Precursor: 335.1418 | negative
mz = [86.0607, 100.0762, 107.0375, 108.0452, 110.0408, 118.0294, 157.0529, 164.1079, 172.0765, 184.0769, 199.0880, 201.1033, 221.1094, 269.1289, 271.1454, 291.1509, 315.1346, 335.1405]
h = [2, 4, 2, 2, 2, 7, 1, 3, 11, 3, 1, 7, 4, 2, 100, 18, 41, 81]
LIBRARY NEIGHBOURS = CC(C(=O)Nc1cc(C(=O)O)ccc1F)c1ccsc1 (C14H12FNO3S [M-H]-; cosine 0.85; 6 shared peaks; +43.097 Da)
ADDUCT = [M-H]-
FORMULA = C17H21FN2O4
FRAGMENTS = 315.1346 C17H19N2O4-; 291.1509 C16H20FN2O2-; 271.1454 C16H19N2O2-; 221.1094 C12H14FN2O-; 201.1033 C12H13N2O-; 172.0765 C11H10NO-; 118.0294 C7H4NO-; 100.0762 C5H10NO-
RDBE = 8
NAME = 3-fluoro-4-[1-(2-methylpropanoyl)piperidine-4-amido]benzoic acid
SMILES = CC(C)C(=O)N1CCC(C(=O)Nc2ccc(C(=O)O)cc2F)CC1
INSTRUMENT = Bruker timsTOF Pro 2
COLLISION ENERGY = stepped 20/40/60 eV
CCS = 202.4
